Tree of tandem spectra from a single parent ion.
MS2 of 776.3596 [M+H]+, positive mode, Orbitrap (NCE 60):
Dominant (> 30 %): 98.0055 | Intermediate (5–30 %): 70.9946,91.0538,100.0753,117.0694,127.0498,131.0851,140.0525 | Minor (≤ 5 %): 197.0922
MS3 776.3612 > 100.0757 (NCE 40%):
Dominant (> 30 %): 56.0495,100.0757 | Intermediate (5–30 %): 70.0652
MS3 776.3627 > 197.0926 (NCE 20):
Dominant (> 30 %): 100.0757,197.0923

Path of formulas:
C40H54N7O5S2+ -(C35H44N6O4S2)-> C5H10NO+
C40H54N7O5S2+ -(C31H41N5O2S2)-> C9H13N2O3+
Question: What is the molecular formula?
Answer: C40H53N7O5S2
Question: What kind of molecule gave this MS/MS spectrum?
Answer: Carboxylic acids and derivatives / Amino acids, peptides, and analogues
Question: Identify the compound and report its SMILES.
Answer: CC(C)c1nc(CN(C)C(=O)NC(CCN2CCOCC2)C(=O)NC(CCC(Cc2ccccc2)NC(=O)OCc2cncs2)Cc2ccccc2)cs1
Question: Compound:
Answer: Cobicistat
